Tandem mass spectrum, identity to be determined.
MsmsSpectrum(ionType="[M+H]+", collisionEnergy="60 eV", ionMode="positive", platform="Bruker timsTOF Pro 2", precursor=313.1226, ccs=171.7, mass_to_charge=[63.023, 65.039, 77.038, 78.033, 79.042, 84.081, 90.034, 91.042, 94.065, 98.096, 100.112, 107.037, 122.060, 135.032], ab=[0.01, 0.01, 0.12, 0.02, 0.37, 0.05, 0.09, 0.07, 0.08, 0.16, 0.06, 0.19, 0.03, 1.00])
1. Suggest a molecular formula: C14H20N2O4S
2. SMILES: COC(=O)Nc1ccc(S(=O)(=O)N2CCC(C)CC2)cc1
